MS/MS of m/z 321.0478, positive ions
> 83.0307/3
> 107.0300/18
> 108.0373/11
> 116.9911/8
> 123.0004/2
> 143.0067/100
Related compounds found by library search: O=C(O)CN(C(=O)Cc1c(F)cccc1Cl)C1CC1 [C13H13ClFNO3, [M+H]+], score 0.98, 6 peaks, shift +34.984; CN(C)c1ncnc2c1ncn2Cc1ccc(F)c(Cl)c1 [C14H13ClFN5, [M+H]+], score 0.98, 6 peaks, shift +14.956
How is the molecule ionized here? [M+H]+
Neutral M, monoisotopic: 320.0398
Formula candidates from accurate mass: C11H13ClN2O7 (-1.9 ppm), C12H14ClFN2O3S (+2.4 ppm), C12H16O6S2 (+5.3 ppm), C14H15Cl2FO3 (+7.2 ppm); 97 CHNOPSFCl formulas within 10 ppm
Give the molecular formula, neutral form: C12H14ClFN2O3S
Q: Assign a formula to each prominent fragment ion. 108.0373 C7H5F+, 107.0300 C7H4F+
What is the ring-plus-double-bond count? 6
Structure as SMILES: CC1C(=O)NCCN1S(=O)(=O)Cc1ccc(F)c(Cl)c1
Instrument: Bruker timsTOF Pro 2
Energy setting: 60 eV
Collision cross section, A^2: 167.8
